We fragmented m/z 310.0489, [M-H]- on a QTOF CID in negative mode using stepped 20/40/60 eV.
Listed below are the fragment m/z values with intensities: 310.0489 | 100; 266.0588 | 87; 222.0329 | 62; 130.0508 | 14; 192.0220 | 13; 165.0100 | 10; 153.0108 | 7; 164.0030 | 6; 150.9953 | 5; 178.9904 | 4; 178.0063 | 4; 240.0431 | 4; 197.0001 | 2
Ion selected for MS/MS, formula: C14H13ClNO5-
Identify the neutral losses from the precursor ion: CO2 (carbon dioxide) to 266.0588
Which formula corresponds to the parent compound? C14H14ClNO5
Double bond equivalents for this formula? 8
Predicted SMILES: O=C(O)C1CN(C(=O)C2Cc3cc(Cl)ccc3O2)CCO1
